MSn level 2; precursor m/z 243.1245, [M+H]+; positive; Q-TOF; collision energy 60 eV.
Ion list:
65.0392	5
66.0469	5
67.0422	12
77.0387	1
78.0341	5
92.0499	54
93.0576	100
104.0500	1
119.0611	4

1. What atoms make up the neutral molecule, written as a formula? C13H14N4O
2. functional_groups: aniline nitrogen; nitrile; pyridine
3. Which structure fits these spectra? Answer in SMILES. CCCc1nc(C#N)c(NCc2cccnc2)o1
